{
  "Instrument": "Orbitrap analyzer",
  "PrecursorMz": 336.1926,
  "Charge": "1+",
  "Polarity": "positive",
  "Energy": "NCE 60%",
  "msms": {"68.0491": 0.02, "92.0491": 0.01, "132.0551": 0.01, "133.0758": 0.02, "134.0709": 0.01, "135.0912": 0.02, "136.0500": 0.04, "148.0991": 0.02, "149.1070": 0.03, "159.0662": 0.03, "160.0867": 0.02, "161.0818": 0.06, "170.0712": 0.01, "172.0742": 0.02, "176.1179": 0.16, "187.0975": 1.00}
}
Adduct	[M+H]+
Formula	C18H21N7
Smiles	Cc1nc(C2CC2)cc(N2CCN(c3nccn4nccc34)CC2)n1
